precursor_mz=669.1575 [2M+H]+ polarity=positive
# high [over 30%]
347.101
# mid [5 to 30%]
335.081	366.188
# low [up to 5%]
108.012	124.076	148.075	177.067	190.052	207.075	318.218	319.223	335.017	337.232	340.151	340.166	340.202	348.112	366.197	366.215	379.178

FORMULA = C14H14N4O4S
FRAGMENTS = 335.081 C14H15N4O4S+
GROUPS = aniline nitrogen, sulfonamide, benzene ring, furan
SMILES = CN(C)c1cccc(-c2nnc(NS(=O)(=O)c3ccoc3)o2)c1
INSTRUMENT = Bruker timsTOF Pro 2
COLLISION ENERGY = 20/40/60 eV combined
CCS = 247.1
